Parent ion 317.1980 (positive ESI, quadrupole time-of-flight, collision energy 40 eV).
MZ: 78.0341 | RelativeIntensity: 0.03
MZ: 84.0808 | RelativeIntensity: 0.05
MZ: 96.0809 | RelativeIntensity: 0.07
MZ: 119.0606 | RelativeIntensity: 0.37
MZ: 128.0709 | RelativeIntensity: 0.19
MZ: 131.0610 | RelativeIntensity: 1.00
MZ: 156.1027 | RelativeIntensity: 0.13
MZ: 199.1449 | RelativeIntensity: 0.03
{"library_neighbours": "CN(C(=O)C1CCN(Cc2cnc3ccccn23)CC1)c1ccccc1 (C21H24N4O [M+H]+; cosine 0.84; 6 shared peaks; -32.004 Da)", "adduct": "[M+H]+", "neutral_mass": "316.1899", "formula": "C17H24N4O2", "diagnostic_ions": "84.0808 = tetrahydropyridinium (piperidine type)", "smiles": "CCOC(=O)N(C)C1CCN(Cc2cnc3ccccn23)CC1", "name": "ethyl N-[1-({imidazo[1,2-a]pyridin-3-yl}methyl)piperidin-4-yl]-N-methylcarbamate"}
